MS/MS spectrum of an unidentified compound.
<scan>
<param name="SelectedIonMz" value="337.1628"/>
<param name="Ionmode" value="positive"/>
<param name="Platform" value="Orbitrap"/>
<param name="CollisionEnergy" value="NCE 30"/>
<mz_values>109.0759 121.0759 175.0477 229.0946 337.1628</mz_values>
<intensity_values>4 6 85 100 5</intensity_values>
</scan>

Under [M+H]+, neutral M equals 337.1628 - 1.0073 = 336.1555 Da.
There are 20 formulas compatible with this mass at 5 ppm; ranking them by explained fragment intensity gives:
C11H21FN6O5 -0.7 ppm, 100%
C15H16N10 -1.2 ppm, 100%
C17H19F3N4 -2.0 ppm, 100%
C12H25N4O5P -2.2 ppm, 100%
C12H25FN6S2 -3.2 ppm, 100%
Fragment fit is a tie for C17H19F3N4 and C15H16N10. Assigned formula C17H19F3N4 (-2.0 ppm, RDBE 9).
Subformula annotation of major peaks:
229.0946 C11H12F3N2+, loss of C6H8N2
175.0477 C7H6F3N2+, loss of C10H14N2
121.0759 C7H9N2+, loss of C10H11F3N2
109.0759 C6H9N2+, loss of C11H11F3N2
Matched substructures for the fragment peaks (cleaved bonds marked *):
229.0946 *C1CCN(c2ccc(C(F)(F)F)cn2)CC1
121.0759 *C(*)N(C)c1ccccn1
109.0759 *N(C)c1ccccn1
The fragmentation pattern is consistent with CN(c1ccccn1)C1CCN(c2ccc(C(F)(F)F)cn2)CC1, formula C17H19F3N4.
